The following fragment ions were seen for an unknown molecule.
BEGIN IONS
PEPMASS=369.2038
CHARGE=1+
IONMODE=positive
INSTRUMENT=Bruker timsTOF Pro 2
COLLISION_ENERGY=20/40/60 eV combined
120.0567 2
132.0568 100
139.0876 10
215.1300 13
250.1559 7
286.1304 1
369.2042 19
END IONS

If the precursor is [M+H]+, then M = 369.2038 - 1.0073 = 368.1965 Da.
Formula: C19H24N6O2, +1.2 ppm, RDBE 11 (one of 54 candidates at 10 ppm).
Key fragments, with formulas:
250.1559 C13H20N3O2+, loss of C6H5N3
215.1300 C12H15N4+, loss of C7H10N2O2
139.0876 C7H11N2O+, loss of C12H14N4O
132.0568 C7H6N3+, loss of C12H19N3O2
Interpreted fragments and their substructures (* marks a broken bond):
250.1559 *CN1CCCCC1c1nnc(C2CCOCC2)o1
215.1300 *C1CCCCN1Cc1cnc2cnccn12
132.0568 *Cc1cnc2cnccn12
The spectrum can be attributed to 1-({imidazo[1,2-a]pyrazin-3-yl}methyl)-2-[5-(oxan-4-yl)-1,3,4-oxadiazol-2-yl]piperidine, C19H24N6O2, c1cn2c(CN3CCCCC3c3nnc(C4CCOCC4)o3)cnc2cn1.
